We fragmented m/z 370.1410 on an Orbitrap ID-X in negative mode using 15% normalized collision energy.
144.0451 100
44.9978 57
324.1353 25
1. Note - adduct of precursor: [M+HCOO]-
2. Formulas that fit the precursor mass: C9H21FN7O3P (+0.1 ppm), C10H21ClFN7O2 (-0.4 ppm), C18H19N3O3 (+0.5 ppm), C11H19N9OS (-1.6 ppm), C15H23ClF3NO (+2.4 ppm); 19 CHNOPSFCl formulas within 5 ppm
3. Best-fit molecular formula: C18H19N3O3
4. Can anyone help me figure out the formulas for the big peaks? 324.1353 C18H18N3O3-, 144.0451 C9H6NO-
5. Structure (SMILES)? Cn1cccc1C(O)CCNC(=O)c1cc(-c2ccccc2)on1
